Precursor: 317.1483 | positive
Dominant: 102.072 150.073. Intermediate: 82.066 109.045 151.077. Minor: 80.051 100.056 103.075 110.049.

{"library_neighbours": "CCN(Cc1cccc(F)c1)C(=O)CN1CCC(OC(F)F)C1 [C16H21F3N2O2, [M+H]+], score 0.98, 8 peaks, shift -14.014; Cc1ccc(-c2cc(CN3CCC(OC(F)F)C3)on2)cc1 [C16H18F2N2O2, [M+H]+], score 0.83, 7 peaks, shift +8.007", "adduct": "[M+H]+", "neutral_mass": "316.1399", "formula": "C15H19F3N2O2", "fragments": "150.073 C6H10F2NO+, 109.045 C4H7F2O+, 102.072 C5H9FN+", "smiles": "CN(Cc1ccc(F)cc1)C(=O)CN1CCC(OC(F)F)C1", "instrument": "Bruker timsTOF Pro 2", "collision_energy": "40 eV"}
